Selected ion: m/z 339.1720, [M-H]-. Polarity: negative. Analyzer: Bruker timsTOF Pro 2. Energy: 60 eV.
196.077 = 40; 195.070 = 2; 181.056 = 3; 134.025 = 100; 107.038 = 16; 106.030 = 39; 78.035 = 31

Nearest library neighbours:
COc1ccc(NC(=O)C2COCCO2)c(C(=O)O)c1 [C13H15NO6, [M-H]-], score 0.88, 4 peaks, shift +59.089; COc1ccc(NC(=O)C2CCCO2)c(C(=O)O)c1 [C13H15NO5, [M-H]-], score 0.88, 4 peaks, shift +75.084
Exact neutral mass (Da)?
340.1787
Q: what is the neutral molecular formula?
C20H24N2O3
What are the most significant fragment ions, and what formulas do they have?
134.025 C7H4NO2-; 107.038 C6H5NO-; 106.030 C6H4NO-; 78.035 C5H4N-
Which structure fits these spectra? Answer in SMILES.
c1ccc(CCC(=O)Nc2ccc(OCC3CCOCC3)cc2)cn1
Identify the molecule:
N-{4-[(oxan-4-yl)methoxy]phenyl}-3-(pyridin-3-yl)propanamide
